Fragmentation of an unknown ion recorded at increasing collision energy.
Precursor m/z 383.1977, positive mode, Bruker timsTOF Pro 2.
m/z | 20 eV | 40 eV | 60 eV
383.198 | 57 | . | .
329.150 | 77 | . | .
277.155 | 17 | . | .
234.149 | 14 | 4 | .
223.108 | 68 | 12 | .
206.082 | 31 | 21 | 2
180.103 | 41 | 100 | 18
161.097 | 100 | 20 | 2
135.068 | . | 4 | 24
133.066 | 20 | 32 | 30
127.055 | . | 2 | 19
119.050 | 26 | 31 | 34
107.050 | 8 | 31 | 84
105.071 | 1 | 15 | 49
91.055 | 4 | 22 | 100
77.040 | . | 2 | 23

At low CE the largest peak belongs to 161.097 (C11H13O+); by high CE, 91.055 (C7H7+) is largest.
How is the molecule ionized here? [M+H]+
Identify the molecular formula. C22H26N2O4
Compound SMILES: O=C(NCc1ccccc1OCC1CC1)N1CCOC(c2cccc(O)c2)C1
Any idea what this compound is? N-{[2-(cyclopropylmethoxy)phenyl]methyl}-2-(3-hydroxyphenyl)morpholine-4-carboxamide
